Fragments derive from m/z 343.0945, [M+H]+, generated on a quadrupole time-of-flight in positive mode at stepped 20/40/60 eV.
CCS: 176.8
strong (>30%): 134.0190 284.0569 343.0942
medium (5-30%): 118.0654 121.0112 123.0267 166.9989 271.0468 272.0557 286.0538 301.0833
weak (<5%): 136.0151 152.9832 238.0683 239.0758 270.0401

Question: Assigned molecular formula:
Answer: C18H18N2OS2
Question: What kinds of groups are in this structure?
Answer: amide, benzene ring, thiophene, thiazole
Question: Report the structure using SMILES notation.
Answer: CC(=O)NCCc1ccc(-c2csc(-c3ccc(C)cc3)n2)s1
